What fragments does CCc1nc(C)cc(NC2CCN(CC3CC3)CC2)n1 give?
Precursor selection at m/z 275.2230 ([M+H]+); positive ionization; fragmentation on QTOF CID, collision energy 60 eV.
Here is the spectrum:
77.039	100
84.081	35
91.053	7
94.066	7
96.070	6
108.068	8
108.081	11
120.079	12
123.090	9
138.102	8
218.063	5
CCS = 166.3
